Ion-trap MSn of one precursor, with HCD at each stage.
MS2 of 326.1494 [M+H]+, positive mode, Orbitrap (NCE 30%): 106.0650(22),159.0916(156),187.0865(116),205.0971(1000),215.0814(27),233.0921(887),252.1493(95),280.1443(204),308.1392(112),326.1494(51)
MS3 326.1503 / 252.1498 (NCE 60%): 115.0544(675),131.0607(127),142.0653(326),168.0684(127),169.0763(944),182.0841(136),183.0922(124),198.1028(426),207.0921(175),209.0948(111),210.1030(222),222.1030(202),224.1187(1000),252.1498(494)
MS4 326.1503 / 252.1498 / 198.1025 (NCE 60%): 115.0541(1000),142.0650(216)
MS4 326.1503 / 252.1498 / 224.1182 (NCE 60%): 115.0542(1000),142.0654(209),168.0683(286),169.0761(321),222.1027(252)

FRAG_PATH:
C18H20N3O3+, minus C2H2O3 gives C16H18N3+, minus C4H6 gives C12H12N3+
C18H20N3O3+, minus C2H2O3 gives C16H18N3+, minus C2H4 gives C14H14N3+
Formula	C18H19N3O3
Name	6-[3-(phenylcarbamoyl)piperidin-1-yl]pyridine-2-carboxylic acid
Smiles	O=C(O)c1cccc(N2CCCC(C(=O)Nc3ccccc3)C2)n1
